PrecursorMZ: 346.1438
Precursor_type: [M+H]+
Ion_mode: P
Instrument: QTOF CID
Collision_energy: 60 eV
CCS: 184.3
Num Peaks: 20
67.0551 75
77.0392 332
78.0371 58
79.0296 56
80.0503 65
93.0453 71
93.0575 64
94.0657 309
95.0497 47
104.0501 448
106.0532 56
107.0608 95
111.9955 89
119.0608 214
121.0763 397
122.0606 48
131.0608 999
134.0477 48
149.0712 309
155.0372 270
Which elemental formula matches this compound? C17H20ClN5O. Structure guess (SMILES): CC(C)c1ncncc1C(=O)N1CCN(c2ccc(Cl)cn2)CC1.
